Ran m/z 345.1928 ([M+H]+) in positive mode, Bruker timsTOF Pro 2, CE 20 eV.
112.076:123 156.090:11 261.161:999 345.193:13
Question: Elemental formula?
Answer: C18H24N4O3
Question: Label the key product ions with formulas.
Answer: 261.161 C15H21N2O2+, 112.076 C6H10NO+
Question: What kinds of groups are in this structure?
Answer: amide; tertiary amine; benzene ring; morpholine
Question: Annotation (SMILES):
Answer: Cc1noc(C2C(C)OCCN2CC(=O)NCc2ccccc2C)n1
